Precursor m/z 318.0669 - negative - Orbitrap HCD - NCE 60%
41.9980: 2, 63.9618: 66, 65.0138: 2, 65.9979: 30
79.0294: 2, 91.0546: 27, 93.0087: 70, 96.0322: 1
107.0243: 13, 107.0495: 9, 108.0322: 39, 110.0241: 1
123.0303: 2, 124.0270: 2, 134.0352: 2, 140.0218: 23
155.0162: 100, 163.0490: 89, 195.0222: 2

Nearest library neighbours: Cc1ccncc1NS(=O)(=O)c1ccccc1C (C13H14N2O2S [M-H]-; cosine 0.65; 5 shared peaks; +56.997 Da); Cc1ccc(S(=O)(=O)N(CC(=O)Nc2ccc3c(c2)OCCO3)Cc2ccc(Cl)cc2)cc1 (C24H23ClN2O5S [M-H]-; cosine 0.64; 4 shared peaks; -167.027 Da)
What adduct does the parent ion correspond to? [M-H]-
Formula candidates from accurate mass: C13H13N5O3S (+0.8 ppm), C12H15ClFN3O4 (+2.1 ppm), C11H15FN3O5P (+2.6 ppm), C10H14FN5O4S (-2.7 ppm), C16H9F4N3 (+2.9 ppm); 35 CHNOPSFCl formulas within 5 ppm
Predicted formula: C13H13N5O3S
Major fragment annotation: 63.9618 O2S-
Compound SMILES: Cc1ccc(S(=O)(=O)Nc2nc3nc(C)cc(=O)n3[nH]2)cc1
